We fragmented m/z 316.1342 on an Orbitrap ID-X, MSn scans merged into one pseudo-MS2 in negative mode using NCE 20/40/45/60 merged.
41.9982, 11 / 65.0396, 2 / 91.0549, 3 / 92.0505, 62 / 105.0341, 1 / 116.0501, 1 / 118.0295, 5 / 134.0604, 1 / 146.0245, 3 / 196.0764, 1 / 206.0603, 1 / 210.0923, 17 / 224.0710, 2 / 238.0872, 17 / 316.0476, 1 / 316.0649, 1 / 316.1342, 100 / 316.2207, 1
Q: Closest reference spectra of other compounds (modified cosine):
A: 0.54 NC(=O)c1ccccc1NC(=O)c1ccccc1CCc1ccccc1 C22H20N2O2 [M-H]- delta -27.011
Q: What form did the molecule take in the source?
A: [M-H]-
Q: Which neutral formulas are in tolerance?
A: C21H19NO2 (-0.3 ppm), C11H25FNO6P (+3.5 ppm), C16H19F4NO (+3.8 ppm); 21 CHNOPSFCl formulas within 5 ppm
Q: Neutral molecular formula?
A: C21H19NO2
Q: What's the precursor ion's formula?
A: C21H18NO2-
Q: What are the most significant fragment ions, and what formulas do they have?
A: 238.0872 C15H12NO2-; 210.0923 C14H12NO-; 118.0295 C7H4NO-; 92.0505 C6H6N-; 41.9982 CNO-
Q: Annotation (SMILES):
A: Cc1ccc(C(=O)Nc2cccc(C(O)c3ccccc3)c2)cc1
